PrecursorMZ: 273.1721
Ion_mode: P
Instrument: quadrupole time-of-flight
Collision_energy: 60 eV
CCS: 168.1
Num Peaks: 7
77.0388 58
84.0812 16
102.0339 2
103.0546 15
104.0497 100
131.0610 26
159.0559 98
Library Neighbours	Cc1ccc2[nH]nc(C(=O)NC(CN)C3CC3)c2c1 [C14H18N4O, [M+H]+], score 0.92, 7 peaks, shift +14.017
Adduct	[M+H]+
Formula	C15H20N4O
Precursor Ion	C15H21N4O+
Diagnostic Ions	84.0812 = tetrahydropyridinium (piperidine type); 77.0388 = phenyl
Smiles	N1(C(=O)c2n[nH]c3ccc(C)cc23)CCCC(NC)C1
